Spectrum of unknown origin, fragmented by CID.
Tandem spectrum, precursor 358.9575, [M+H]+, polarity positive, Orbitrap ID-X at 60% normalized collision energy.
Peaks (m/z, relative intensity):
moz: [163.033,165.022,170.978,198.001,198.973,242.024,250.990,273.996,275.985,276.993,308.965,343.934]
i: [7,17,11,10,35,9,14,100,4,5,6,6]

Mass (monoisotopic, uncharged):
357.9501
Annotated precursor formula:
C14H10Cl3N2OS+
MS2 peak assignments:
273.996 C13H7ClN2OS+; 242.024 C13H7ClN2O+; 198.973 C7H4ClN2OS+; 170.978 C6H4ClN2S+; 163.033 C8H7N2S+
m/z 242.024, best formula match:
C13H7ClN2O+
Single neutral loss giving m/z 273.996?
CH3Cl2
Q: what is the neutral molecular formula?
C14H9Cl3N2OS
Unsaturation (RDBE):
10
Which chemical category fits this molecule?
Organooxygen compounds / Ethers
Notes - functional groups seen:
thioether, benzene ring, imidazole, aryl chloride
Name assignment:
Triclabendazole
Which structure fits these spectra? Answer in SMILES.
CSc1nc2cc(Oc3cccc(Cl)c3Cl)c(Cl)cc2[nH]1
